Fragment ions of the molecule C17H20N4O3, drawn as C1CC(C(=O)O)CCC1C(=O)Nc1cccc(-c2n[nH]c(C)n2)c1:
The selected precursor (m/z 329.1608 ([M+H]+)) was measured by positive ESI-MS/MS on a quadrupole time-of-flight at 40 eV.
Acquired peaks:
**above 30% of base peak** 81.0704 [C6H9+] 175.0981 [C9H11N4+] 201.0775 [C10H9N4O+] 283.1558 [C16H19N4O+]
**5-30%** 158.0717 [C9H8N3+] 173.0827 [C9H9N4+] 176.0972 229.1087 [C12H13N4O+]
CCS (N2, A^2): 193.3
